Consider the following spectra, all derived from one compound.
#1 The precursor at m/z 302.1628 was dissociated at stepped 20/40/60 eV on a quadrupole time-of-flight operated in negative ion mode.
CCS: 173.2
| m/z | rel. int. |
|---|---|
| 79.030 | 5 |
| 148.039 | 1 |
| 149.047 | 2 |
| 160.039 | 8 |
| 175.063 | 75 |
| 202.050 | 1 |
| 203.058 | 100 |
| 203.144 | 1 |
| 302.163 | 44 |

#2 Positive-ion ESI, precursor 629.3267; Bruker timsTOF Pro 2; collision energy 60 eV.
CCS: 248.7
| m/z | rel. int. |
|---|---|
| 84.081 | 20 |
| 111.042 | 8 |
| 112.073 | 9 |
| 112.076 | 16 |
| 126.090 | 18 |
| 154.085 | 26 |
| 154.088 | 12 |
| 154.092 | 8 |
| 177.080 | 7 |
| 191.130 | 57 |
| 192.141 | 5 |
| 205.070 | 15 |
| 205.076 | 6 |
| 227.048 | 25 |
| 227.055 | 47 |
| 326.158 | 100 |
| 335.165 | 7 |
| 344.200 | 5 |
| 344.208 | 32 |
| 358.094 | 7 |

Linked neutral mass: 303.1701 from 302.1628 as [M-H]-, 303.1687 from 629.3267 as [2M+Na]+
formula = C15H21N5O2
fragments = from the [M-H]- precursor, 203.058 C9H7N4O2-, 175.063 C8H7N4O-
smiles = CCN(C(=O)CCc1nc2c(cnn2C)c(=O)[nH]1)C1CCC1
name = N-cyclobutyl-N-ethyl-3-{1-methyl-4-oxo-1H,4H,5H-pyrazolo[3,4-d]pyrimidin-6-yl}propanamide
